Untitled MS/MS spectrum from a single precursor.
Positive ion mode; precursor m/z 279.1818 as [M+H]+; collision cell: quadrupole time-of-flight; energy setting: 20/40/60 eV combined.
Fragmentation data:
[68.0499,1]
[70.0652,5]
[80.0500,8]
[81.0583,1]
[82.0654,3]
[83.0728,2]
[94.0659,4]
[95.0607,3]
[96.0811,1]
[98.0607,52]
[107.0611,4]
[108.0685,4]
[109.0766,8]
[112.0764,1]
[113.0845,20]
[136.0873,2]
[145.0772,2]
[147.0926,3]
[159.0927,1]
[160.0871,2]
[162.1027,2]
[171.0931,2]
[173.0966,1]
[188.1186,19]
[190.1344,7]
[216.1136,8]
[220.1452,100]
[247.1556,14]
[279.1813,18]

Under [M+H]+, neutral M equals 279.1818 - 1.0073 = 278.1745 Da.
Tolerance 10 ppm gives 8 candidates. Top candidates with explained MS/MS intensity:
C14H22N4O2 +0.9 ppm, 96%
C11H23FN4O3 -3.2 ppm, 72%
C12H27N2O3P -5.1 ppm, 66%
Assigned: C14H22N4O2; ppm error +0.9; rings + double bonds 6.
Fragment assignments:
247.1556 C13H19N4O+, loss of methanol (CH4O)
220.1452 C12H18N3O+, loss of C2H5NO
188.1186 C11H14N3+, loss of C3H9NO2
98.0607 C5H8NO+, loss of C9H15N3O
80.0500 C5H6N+, loss of C9H17N3O2
Cleaved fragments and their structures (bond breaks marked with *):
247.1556 *CC1(C(=O)NC)CCCN1Cc1ncc(C)cn1
220.1452 *C1(COC)CCCN1Cc1ncc(C)cn1
188.1186 *CC1(*)CCCN1Cc1ncc(C)cn1
Which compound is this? 2-(methoxymethyl)-N-methyl-1-[(5-methylpyrimidin-2-yl)methyl]pyrrolidine-2-carboxamide, C14H22N4O2, SMILES CNC(=O)C1(COC)CCCN1Cc1ncc(C)cn1.
